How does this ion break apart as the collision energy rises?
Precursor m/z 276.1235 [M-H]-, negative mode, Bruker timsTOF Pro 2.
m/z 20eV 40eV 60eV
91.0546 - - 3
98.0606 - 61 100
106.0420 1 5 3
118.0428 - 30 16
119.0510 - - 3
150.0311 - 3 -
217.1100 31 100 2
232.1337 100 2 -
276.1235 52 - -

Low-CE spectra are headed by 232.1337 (C14H18NO2-); high-CE spectra are headed by 98.0606 (C5H8NO-).
Q: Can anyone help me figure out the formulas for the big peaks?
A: 232.1337 C14H18NO2-; 217.1100 C13H15NO2-; 118.0428 C8H6O-; 98.0606 C5H8NO-
Q: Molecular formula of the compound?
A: C15H19NO4
Q: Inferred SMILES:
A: c1cc(CCNC(=O)C2(C)CC2)c(OC)cc1C(=O)O
